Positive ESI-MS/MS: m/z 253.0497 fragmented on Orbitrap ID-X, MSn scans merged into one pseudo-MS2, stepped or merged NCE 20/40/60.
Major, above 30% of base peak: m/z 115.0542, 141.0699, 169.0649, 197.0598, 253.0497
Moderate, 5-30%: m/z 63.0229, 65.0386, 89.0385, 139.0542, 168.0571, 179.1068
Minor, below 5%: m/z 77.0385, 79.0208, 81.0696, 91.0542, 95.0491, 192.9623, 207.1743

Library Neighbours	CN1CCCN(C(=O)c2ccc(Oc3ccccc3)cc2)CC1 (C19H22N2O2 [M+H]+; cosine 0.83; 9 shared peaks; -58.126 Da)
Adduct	[M+H-H2O]+
Neutral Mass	270.0528
Formula	C15H10O5
Fragments	197.0598 C13H9O2+
Class	Organoheterocyclic compounds / Benzoxepines
Smiles	Cc1cc(O)c2c(=O)c3c(O)cccc3c(=O)oc2c1
Name	Alternaphenol B
